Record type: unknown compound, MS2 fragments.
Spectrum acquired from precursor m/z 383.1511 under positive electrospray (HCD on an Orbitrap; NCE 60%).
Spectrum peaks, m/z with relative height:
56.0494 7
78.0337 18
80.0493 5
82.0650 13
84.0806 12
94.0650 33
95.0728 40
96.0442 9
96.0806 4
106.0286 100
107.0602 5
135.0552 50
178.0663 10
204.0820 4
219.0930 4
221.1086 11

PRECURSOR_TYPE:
[M+H]+
exact_mass_neutral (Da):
382.1441
For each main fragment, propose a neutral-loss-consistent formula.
135.0552 C7H7N2O+; 106.0286 C6H4NO+; 94.0650 C6H8N+
Molecular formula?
C20H19FN4O3
Substructures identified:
amide; benzene ring; pyridine; piperidine; aryl fluoride
Structural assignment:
O=C(NCC(=O)N1CCC(c2noc3cc(F)ccc23)CC1)c1cccnc1
